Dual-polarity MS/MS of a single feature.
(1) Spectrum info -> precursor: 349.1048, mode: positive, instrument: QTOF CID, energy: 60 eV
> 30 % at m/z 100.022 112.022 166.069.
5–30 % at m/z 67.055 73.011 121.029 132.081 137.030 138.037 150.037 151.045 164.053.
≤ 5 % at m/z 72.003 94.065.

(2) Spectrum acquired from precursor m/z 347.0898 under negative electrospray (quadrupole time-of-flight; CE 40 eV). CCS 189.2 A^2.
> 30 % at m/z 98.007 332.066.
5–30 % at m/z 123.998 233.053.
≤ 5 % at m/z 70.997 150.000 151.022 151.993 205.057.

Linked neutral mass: 348.0975 from 349.1048 as [M+H]+, 348.0971 from 347.0898 as [M-H]-
- Determine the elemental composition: C17H20N2O2S2
- Which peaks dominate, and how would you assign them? from the [M+H]+ precursor, 166.069 C9H12NS+; 138.037 C7H8NS+; 137.030 C7H7NS+; 112.022 C5H6NS+; 100.022 C4H6NS+
- Which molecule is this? 4-methanesulfinyl-N-[1-(4-methyl-1,3-thiazol-2-yl)cyclopentyl]benzamide
- Output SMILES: Cc1csc(C2(NC(=O)c3ccc(S(C)=O)cc3)CCCC2)n1
